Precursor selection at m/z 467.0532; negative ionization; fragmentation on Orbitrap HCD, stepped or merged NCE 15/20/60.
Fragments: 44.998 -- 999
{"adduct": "[M+HCOO]-", "neutral_mass": "422.0549", "formula": "C18H16Cl2N4O4", "smiles": "Cc1nonc1CN1CCN(C(=O)c2cc(=O)c3cc(Cl)cc(Cl)c3o2)CC1"}
